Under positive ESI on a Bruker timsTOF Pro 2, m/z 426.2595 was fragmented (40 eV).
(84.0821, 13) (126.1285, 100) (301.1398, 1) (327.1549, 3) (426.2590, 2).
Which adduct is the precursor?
[M+H]+
Neutral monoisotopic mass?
425.2515
Which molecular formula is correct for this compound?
C20H30F3N7
Q: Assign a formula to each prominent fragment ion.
327.1549 C14H18F3N6+; 126.1285 C8H16N+; 84.0821 C5H10N+
Which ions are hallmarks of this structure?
84.0821 = tetrahydropyridinium (piperidine type)
Groups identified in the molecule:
tertiary amine; piperidine; piperazine; trifluoromethyl
Best-matching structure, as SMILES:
Cc1c(N2CCN(C3CCN(C(C)C)CC3)CC2)nn2c(C(F)(F)F)nnc2c1C
